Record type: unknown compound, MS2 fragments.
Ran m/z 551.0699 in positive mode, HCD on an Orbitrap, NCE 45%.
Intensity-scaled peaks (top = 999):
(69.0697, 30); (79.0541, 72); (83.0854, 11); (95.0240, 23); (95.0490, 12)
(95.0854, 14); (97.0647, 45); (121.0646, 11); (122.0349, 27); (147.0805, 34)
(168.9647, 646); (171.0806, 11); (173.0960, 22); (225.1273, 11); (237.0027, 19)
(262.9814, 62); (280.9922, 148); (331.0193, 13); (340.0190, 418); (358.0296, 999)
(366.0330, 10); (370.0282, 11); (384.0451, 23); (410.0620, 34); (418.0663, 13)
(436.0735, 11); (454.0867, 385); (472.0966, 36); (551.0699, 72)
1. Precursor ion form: [M+H]+
2. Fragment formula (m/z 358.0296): C15H13BrN5O+
3. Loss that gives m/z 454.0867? H3NO3S
4. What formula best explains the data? C21H23BrN6O5S
5. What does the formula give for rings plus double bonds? 13
6. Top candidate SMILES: NS(=O)(=O)OCC1CC(Nc2ncncc2C(=O)c2ccn(Cc3cccc(Br)c3)n2)CC1O
